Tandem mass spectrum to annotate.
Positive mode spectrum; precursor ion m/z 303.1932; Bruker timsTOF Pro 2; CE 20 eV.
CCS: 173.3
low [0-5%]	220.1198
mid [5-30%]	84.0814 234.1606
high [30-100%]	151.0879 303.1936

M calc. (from [M+H]+): 303.1932 - 1.0073 = 302.1859 Da
The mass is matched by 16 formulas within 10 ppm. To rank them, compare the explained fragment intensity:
C15H22N6O +1.4 ppm, 100%
C12H23FN6O2 -2.4 ppm, 96%
C12H26N6OS -9.8 ppm, 96%
Record: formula C15H22N6O; mass accuracy +1.4 ppm; RDBE 8; chosen by fragment support.
What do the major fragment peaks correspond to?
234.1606 C13H20N3O+, loss of C2H3N3
151.0879 C8H11N2O+, loss of C7H12N4
84.0814 C5H10N+, loss of C10H13N5O; tetrahydropyridinium (piperidine type)
Q: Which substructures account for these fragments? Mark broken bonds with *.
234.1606 *C1CCCCN1C(=O)c1cc(C(C)C)n(C)n1
151.0879 *C(=O)c1cc(C(C)C)n(C)n1
84.0814 *C1CCCCN1*
Formula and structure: C15H22N6O; CC(C)c1cc(C(=O)N2CCCCC2c2nc[nH]n2)nn1C
Isomeric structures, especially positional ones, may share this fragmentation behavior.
